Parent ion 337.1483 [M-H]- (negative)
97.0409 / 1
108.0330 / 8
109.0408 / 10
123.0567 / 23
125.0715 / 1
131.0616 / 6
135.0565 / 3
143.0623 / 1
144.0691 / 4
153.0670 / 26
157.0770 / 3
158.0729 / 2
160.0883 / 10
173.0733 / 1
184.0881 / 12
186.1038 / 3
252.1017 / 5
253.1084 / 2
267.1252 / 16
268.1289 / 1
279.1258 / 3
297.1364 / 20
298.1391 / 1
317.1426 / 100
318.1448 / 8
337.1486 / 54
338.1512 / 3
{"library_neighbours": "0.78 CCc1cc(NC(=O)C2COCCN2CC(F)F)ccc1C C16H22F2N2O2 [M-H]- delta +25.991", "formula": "C16H20F2N4O2", "fragments": "317.1426 C16H18FN4O2-, 297.1364 C16H17N4O2-, 267.1252 C15H15N4O-, 153.0670 C7H9N2O2-, 123.0567 C6H7N2O-", "smiles": "Cc1ccc2[nH]c(CNC(=O)C3COCCN3CC(F)F)nc2c1", "instrument": "Bruker timsTOF Pro 2", "collision_energy": "stepped 20/40/60 eV", "ccs": "179.1"}
